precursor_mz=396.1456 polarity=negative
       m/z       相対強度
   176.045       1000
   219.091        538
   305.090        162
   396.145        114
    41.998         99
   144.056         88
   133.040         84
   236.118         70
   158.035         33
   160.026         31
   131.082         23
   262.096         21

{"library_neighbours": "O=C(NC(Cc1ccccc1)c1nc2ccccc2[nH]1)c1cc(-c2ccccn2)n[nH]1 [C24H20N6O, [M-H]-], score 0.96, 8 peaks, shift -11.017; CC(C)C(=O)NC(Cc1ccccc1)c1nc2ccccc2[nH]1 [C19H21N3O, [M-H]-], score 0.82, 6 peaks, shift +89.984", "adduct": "[M-H]-", "candidate_formulas": "C17H26F3NO4S (-1.5 ppm), C17H30Cl2FN3S (+1.8 ppm), C23H19N5O2 (-2.5 ppm), C16H25F2NO8 (-4.9 ppm), C17H25Cl2N7 (-5.0 ppm); 56 CHNOPSFCl formulas within 5 ppm", "formula": "C23H19N5O2", "fragments": "305.090 C16H11N5O2-; 219.091 C15H11N2-; 176.045 C8H6N3O2-; 144.056 C8H6N3-; 41.998 CNO-", "diagnostic_ions": "41.998 = cyanate", "smiles": "O=C(NC(Cc1ccccc1)c1nc2ccccc2[nH]1)c1cc(-c2ccco2)[nH]n1", "instrument": "Orbitrap ID-X", "collision_energy": "30% (normalized)"}
